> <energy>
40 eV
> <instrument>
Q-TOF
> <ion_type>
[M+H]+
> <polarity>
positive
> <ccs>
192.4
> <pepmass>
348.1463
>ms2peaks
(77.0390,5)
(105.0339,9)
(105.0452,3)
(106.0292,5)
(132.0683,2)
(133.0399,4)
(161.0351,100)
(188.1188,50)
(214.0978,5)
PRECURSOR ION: C19H18N5O2+
FORMULA: C19H17N5O2
NAME: N-[3-(3,5-dimethyl-1H-pyrazol-1-yl)phenyl]-5-(furan-2-yl)-1H-pyrazole-3-carboxamide
SMILES: Cc1cc(C)n(-c2cccc(NC(=O)c3cc(-c4ccco4)[nH]n3)c2)n1
